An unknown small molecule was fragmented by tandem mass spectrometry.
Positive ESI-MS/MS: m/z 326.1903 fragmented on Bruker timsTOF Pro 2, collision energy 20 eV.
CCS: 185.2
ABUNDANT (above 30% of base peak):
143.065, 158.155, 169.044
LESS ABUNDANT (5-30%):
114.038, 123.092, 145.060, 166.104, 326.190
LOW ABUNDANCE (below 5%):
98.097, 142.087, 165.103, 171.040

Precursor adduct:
[M+H]+
What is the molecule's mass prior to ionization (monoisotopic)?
325.1824
Which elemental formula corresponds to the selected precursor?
C16H28N3O2S+
Assign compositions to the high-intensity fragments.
169.044 C7H9N2OS+; 158.155 C9H20NO+; 143.065 C6H11N2S+; 123.092 C7H11N2+; 114.038 C5H8NS+
m/z 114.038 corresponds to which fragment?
C5H8NS+
Mass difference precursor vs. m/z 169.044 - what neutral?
C9H19NO
Which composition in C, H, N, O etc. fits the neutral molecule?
C16H27N3O2S
Sum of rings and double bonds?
5
Can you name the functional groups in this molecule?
urea; thiazole
Tentative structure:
C1CC(NC(=O)NCC(C)c2nccs2)CCC1OC(C)C
